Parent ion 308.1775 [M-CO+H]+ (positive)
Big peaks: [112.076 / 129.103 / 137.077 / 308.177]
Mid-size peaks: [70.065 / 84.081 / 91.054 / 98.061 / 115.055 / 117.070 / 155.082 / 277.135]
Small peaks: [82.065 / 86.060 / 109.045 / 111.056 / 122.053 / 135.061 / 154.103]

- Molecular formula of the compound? C17H22FN3O3
- Resolved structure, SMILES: c1(C(=O)N2CCC3C(C2)NC(=O)N3C(C)C)cc(F)ccc1OC
- Which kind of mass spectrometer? Bruker timsTOF Pro 2
- Energy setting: 20/40/60 eV combined
- Collision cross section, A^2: 163.3
